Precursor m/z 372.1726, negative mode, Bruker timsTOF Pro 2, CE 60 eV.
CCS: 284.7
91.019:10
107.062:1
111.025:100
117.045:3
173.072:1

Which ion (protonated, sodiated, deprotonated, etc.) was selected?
[M-H]-
Composition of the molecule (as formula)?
C20H24FN3O3
Any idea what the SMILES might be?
CC1Cc2c(C(=O)N3CCC(Oc4ccccc4F)CC3)n[nH]c2C(C)O1
